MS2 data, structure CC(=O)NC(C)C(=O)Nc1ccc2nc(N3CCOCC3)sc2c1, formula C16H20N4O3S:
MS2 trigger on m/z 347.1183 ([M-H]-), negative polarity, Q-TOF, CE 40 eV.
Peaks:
162.026 2
163.022 4
176.024 3
176.028 4
189.036 88
190.007 9
216.024 16
232.018 25
234.070 43
305.108 100
CCS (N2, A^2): 194.1
